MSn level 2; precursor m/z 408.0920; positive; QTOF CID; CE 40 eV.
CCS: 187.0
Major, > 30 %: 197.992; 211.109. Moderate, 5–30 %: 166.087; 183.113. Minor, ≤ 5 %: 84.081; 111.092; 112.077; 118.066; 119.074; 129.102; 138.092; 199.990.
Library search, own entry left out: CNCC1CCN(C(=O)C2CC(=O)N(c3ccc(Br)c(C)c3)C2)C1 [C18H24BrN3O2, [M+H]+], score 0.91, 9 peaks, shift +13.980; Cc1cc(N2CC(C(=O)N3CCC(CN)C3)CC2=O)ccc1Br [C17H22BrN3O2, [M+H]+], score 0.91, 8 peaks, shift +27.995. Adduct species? [M+H]+. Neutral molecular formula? C18H22BrN3O3. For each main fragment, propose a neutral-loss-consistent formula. 211.109 C10H15N2O3+; 197.992 C8H9BrN+; 183.113 C9H15N2O2+; 166.087 C9H12NO2+. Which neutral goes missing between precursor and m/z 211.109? C8H8BrN. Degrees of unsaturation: 9. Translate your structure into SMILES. C1(C(=O)N2CCC(C(N)=O)CC2)CC(=O)N(c2ccc(Br)c(C)c2)C1.
